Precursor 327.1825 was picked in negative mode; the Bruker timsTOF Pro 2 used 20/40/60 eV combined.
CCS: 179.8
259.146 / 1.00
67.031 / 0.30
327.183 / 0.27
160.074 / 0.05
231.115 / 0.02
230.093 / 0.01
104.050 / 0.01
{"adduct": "[M-H]-", "neutral_mass": "328.1899", "candidate_formulas": "C18H24N4O2 (-0.5 ppm), C13H27F3N4S (-3.3 ppm), C15H25FN4O3 (-3.9 ppm), C18H29FO2S (+7.8 ppm); 29 CHNOPSFCl formulas within 10 ppm", "formula": "C18H24N4O2", "smiles": "CCC(C)NC(=O)c1cccc(CNC(=O)CCn2cccn2)c1"}
